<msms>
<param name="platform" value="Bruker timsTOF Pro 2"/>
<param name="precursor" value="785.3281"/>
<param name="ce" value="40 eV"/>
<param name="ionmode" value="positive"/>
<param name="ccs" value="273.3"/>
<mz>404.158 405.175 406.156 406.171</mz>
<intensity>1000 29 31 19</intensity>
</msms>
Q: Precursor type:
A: [2M+Na]+
Q: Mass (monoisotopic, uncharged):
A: 381.1689
Q: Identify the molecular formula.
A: C21H23N3O4
Q: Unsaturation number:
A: 12
